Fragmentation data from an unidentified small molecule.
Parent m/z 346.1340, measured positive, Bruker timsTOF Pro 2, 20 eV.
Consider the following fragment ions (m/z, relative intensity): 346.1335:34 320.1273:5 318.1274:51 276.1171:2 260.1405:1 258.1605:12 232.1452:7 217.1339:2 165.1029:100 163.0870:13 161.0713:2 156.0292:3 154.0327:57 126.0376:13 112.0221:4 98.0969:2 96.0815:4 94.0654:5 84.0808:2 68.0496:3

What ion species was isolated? [M+H]+. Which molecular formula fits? C16H19N5O2S. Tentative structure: O=C(c1cnns1)N1CCC(Oc2cccnc2N2CCCC2)C1.
